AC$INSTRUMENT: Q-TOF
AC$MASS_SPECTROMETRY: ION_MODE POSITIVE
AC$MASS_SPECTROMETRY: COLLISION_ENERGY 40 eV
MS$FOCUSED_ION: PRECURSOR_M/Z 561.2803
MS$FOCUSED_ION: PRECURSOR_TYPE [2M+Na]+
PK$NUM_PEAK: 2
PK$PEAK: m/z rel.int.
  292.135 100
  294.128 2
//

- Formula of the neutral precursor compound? C14H23NO2S
